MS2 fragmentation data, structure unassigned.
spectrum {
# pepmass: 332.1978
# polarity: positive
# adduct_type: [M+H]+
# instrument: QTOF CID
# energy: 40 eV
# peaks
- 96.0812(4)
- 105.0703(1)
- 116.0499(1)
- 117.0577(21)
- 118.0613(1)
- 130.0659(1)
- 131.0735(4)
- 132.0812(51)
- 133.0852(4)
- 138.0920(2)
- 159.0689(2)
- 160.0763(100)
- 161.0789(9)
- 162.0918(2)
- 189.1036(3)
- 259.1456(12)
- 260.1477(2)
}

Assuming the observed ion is [M+H]+, M is 332.1978 - 1.0073 = 331.1905 Da.
10 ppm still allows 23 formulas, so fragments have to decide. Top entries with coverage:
C9H27FN7O3P +2.5 ppm, 56%
C18H25N3O3 +2.8 ppm, 95%
C12H26N7O2P +5.9 ppm, 52%
C23H25NO -9.3 ppm, 86%
m/z 189.1036 cannot arise from C23H25NO, but from C18H25N3O3 it is readily C11H13N2O+.
The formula C18H25N3O3 best accounts for the observed fragments, at +2.8 ppm and RDBE 8.
Taking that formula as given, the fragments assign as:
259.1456 C15H19N2O2+, loss of C3H7NO
160.0763 C10H10NO+, loss of C8H16N2O2
132.0812 C9H10N+, loss of C9H16N2O3
131.0735 C9H9N+, loss of C9H17N2O3
117.0577 C8H7N+, loss of C10H19N2O3
Which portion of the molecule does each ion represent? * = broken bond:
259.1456 *C1(O)CCCN(C(=O)c2ccc(C)nc2C2CC2)C1
160.0763 *C(=O)c1ccc(C)nc1C1CC1
132.0812 *c1ccc(C)nc1C1CC1
131.0735 *c1ccc(C)nc1C1CC1
This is 2-[1-(2-cyclopropyl-6-methylpyridine-3-carbonyl)-3-hydroxypiperidin-3-yl]-N-methylacetamide (C18H25N3O3): CNC(=O)CC1(O)CCCN(C(=O)c2ccc(C)nc2C2CC2)C1
